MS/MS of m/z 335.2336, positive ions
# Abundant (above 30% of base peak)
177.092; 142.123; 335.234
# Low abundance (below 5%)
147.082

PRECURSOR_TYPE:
[M+H]+
Formula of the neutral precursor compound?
C19H30N2O3
Product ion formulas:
177.092 C11H13O2+, 142.123 C8H16NO+
In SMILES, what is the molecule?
COc1cc2c(cc1CNCC1CCN(CCO)CC1)OC(C)C2
Instrument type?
Bruker timsTOF Pro 2
Which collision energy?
20 eV
CCS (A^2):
181.0
